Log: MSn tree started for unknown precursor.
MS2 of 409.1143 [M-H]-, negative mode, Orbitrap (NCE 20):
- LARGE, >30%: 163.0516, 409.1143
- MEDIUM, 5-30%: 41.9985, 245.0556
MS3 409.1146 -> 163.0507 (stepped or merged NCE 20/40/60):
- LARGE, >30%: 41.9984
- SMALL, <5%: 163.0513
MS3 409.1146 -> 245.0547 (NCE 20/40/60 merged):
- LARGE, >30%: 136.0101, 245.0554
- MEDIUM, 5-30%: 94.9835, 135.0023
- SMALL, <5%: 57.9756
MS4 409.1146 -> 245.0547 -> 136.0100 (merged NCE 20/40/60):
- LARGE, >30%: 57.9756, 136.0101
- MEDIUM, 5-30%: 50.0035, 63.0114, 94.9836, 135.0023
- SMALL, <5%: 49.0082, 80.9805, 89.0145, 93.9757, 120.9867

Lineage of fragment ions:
C21H18FN4O2S- -(C13H11FN2S)-> C8H7N2O2-
C21H18FN4O2S- -(C8H8N2O2)-> C13H10FN2S- -(C7H6F)-> C6H4N2S-
Question: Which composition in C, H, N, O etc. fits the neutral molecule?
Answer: C21H19FN4O2S
Question: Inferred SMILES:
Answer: Cc1nn(Cc2ccc(F)cc2)c2sc(C(=O)NCCc3ccc(=O)[nH]c3)cc12
